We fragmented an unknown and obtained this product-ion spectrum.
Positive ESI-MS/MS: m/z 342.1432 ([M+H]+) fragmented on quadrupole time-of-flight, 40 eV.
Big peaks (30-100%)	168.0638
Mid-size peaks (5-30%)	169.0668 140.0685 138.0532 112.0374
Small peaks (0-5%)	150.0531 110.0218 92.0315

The [M+H]+ assignment implies a neutral mass of 342.1432 - 1.0073 = 341.1359 Da.
Accurate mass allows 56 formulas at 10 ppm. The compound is C16H18F3N3O2 (+2.4 ppm, 8 rings plus double bonds).
Observed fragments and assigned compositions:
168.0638 C6H9F3NO+, loss of C10H10N2O
140.0685 C5H9F3N+, loss of C11H10N2O2
138.0532 C5H7F3N+, loss of C11H12N2O2
112.0374 C3H5F3N+, loss of C13H14N2O2
For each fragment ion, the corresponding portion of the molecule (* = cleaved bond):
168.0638 *C1COCCN1CC(F)(F)F
112.0374 *CN(*)CC(F)(F)F
Spectrum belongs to N-[(3-cyanophenyl)methyl]-N-methyl-4-(2,2,2-trifluoroethyl)morpholine-3-carboxamide (C16H18F3N3O2); structure given as CN(Cc1cccc(C#N)c1)C(=O)C1COCCN1CC(F)(F)F.
